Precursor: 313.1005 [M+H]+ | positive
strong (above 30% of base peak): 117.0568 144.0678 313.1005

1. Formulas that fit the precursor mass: C17H16N2O2S (-0.1 ppm), C8H18FN6O2PS (-0.4 ppm), C15H18FO4P (+1.8 ppm), C6H16ClF3N6O3 (+2.5 ppm), C19H17ClO2 (+4.9 ppm); 28 CHNOPSFCl formulas within 5 ppm
2. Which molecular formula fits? C17H16N2O2S
3. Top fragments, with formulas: 144.0678 C9H8N2+
4. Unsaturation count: 11
5. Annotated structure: Cc1ccc(S(=O)(=O)Nc2cnc3ccccc3c2)cc1C
6. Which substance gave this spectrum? 3,4-dimethyl-N-(3-quinolinyl)benzenesulfonamide
7. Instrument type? Orbitrap ID-X
8. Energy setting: NCE 20/45/60 merged
